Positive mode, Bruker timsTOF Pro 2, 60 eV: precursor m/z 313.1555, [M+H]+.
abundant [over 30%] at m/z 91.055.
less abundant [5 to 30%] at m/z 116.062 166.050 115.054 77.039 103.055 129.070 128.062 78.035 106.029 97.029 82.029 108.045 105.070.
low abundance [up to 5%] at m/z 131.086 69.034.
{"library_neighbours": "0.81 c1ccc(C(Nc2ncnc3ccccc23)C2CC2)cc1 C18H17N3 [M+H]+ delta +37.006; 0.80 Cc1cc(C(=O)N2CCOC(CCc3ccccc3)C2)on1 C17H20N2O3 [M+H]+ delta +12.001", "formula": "C18H20N2O3", "fragments": "166.050 C8H8NO3+, 129.070 C10H9+, 128.062 C10H8+, 116.062 C9H8+, 115.054 C9H7+, 103.055 C8H7+, 91.055 C7H7+, 77.039 C6H5+", "smiles": "COC(=O)c1ccc(C(=O)NC2CCC2c2ccccc2)n1C"}
